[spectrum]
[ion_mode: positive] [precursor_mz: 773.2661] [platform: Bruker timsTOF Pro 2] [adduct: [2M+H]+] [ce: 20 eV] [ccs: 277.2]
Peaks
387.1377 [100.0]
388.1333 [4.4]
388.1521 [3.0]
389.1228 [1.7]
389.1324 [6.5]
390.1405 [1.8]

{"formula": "C20H22N2O4S"}
